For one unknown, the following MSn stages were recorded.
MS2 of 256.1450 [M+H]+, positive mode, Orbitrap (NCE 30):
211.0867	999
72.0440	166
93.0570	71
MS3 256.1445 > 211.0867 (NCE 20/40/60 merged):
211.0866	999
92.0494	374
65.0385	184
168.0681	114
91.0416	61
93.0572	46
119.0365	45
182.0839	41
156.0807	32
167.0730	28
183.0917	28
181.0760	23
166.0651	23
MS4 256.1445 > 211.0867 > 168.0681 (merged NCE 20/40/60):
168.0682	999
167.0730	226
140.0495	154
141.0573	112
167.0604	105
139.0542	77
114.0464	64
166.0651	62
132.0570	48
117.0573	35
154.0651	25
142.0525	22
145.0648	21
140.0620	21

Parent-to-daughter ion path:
C15H18N3O+ -(C2H7N)-> C13H11N2O+ -(C2H3O)-> C11H8N2+
Question: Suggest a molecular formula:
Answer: C15H17N3O
Question: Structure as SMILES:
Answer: CN(C)C(=O)c1ccc(NCc2ccncc2)cc1
